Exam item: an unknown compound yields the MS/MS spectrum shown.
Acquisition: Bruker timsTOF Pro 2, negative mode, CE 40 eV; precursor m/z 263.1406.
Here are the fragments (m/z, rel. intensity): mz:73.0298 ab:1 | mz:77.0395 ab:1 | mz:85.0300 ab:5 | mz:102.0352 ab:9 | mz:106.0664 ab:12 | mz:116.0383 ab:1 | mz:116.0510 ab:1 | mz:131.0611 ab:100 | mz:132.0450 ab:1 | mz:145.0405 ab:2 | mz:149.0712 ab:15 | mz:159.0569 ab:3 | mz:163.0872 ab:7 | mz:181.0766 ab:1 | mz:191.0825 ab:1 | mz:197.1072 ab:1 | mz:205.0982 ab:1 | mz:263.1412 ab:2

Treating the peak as [M-H]- leaves a neutral of 263.1406 + 1.0073 = 264.1479 Da.
Candidates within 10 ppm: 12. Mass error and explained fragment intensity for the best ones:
C14H20N2O3 +1.8 ppm, 98%
C12H25O4P -4.4 ppm, 75%
C13H25ClO3 -5.1 ppm, 74%
C12H17FN6 -7.6 ppm, 92%
C7H17FN8O2 +7.7 ppm, 93%
Fragments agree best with C14H20N2O3, which has 6 rings plus double bonds and a +1.8 ppm error.
Assigned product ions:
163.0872 C9H11N2O-, loss of C5H8O2
159.0569 C9H7N2O-, loss of C5H12O2
149.0712 C8H9N2O-, loss of C6H10O2
131.0611 C8H7N2-, loss of C6H12O3
106.0664 C7H8N-, loss of C7H11NO3
102.0352 C7H4N-, loss of C7H15NO3
85.0300 C4H5O2-, loss of C10H14N2O
Substructure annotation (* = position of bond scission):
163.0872 *CNC(=O)c1ccccc1NC
149.0712 *NC(=O)c1ccccc1NC
106.0664 *c1ccccc1NC
85.0300 *C1OCCC1(*)O
Hit: N-[(3-hydroxy-2-methyloxolan-3-yl)methyl]-2-(methylamino)benzamide, C14H20N2O3, CNc1ccccc1C(=O)NCC1(O)CCOC1C
